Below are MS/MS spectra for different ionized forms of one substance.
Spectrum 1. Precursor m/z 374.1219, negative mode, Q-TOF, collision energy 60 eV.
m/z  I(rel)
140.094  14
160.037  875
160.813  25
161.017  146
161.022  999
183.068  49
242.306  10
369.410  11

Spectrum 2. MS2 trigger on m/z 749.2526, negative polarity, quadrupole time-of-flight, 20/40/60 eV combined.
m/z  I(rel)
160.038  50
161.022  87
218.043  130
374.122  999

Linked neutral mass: 375.1292 from 374.1219 as [M-H]-; 375.1299 from 749.2526 as [2M-H]-
Determine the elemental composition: C17H20F3NO5. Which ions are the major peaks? from the [2M-H]- precursor, 374.122 C17H19F3NO5-, 218.043 C9H7F3NO2-, 161.022 C7H4F3O-. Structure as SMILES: FC(F)(F)c1ccccc1OCC(=O)NCC(C(=O)O)C1CCOCC1.
